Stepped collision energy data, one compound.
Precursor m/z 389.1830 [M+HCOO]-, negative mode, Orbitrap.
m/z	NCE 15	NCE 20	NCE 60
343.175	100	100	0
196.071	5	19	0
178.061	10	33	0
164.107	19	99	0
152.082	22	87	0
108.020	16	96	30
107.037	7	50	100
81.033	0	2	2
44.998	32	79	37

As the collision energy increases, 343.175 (C18H23N4O3-) gives way to 107.037 (C4H3N4-) as the dominant ion.
Question: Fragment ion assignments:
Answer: 343.175 C18H23N4O3-, 178.061 C8H8N3O2-, 152.082 C7H10N3O-, 108.020 C4H2N3O-, 107.037 C4H3N4-
Question: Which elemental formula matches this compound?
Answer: C18H24N4O3
Question: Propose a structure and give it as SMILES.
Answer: C(C)CCOc1ccc(NC(=O)Nc2cnn(C3CCOC3)c2)cc1
